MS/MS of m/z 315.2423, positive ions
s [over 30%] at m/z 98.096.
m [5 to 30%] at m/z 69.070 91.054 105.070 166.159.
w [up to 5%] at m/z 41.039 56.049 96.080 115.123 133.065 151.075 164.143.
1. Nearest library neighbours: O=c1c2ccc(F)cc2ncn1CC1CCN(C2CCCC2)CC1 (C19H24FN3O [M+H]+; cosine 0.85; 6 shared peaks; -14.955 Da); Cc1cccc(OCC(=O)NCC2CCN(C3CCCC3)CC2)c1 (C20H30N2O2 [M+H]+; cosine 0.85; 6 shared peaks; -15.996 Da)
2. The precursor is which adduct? [M+H]+
3. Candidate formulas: C10H28F2N8O (-1.2 ppm), C15H30F4N2 (+1.6 ppm), C13H27FN8 (+2.4 ppm), C20H30N2O (-2.5 ppm)
4. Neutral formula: C20H30N2O
5. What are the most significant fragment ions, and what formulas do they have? 166.159 C11H20N+, 105.070 C8H9+, 98.096 C6H12N+
6. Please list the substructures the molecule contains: amide; tertiary amine; benzene ring; piperidine
7. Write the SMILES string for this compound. O=C(CCc1ccccc1)NCC1CCN(C2CCCC2)CC1
8. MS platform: Orbitrap ID-X
9. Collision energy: 60% (normalized)
